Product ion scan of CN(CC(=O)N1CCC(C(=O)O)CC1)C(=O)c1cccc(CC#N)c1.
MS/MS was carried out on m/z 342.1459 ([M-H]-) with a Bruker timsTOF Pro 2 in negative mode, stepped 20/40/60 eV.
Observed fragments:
116.051/3
128.072/53
166.075/2
185.072/2
198.044/3
213.067/30
298.157/2
342.146/100
